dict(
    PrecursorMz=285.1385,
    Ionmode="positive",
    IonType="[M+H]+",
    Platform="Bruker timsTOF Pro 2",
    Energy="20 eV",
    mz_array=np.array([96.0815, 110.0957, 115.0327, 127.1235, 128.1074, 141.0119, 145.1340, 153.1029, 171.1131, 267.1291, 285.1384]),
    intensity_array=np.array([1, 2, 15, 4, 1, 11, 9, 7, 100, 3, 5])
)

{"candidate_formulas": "C12H20N4O2S (+1.9 ppm), C11H24O6S (+6.6 ppm), C14H18F2N2O2 (-8.5 ppm); 23 CHNOPSFCl formulas within 10 ppm", "formula": "C12H20N4O2S", "fragments": "267.1291 C12H19N4OS+, 171.1131 C8H15N2O2+, 153.1029 C8H13N2O+, 145.1340 C7H17N2O+, 141.0119 C5H5N2OS+, 127.1235 C7H15N2+, 115.0327 C4H7N2S+", "neutral_losses": "H2O (water) to 267.1291", "groups": "alcohol; tertiary amine; urea; piperidine; thiazole", "smiles": "Cc1csc(NC(=O)NCC2(O)CCN(C)CC2)n1"}
